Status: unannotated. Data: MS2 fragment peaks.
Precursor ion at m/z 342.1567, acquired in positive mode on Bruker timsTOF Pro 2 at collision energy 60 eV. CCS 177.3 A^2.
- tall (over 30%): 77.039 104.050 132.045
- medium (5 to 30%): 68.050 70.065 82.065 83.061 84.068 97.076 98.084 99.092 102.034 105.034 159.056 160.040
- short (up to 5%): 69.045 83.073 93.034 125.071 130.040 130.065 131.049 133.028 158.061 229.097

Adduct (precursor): [M+H]+. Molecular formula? C17H19N5O3. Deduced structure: Cc1nc(CN2CCN(C(=O)Cc3noc4ccccc34)CC2)no1.
